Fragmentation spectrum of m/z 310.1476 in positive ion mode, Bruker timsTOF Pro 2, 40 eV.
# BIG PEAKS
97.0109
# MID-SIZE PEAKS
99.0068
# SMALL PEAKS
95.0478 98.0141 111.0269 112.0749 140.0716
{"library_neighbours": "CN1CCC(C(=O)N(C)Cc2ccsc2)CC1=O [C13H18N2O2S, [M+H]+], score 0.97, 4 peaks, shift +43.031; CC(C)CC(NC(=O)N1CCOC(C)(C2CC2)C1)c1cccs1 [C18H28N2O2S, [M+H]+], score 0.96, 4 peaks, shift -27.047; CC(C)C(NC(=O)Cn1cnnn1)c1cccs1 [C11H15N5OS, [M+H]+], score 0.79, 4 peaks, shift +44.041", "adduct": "[M+H]+", "formula": "C16H23NO3S", "fragments": "97.0109 C5H5S+", "groups": "carboxylic acid; amide; thiophene", "name": "rac-(1R,3S)-3-{[3-methyl-1-(thiophen-2-yl)butyl]carbamoyl}cyclopentane-1-carboxylic acid", "smiles": "CC(C)CC(NC(=O)C1CCC(C(=O)O)C1)c1cccs1"}
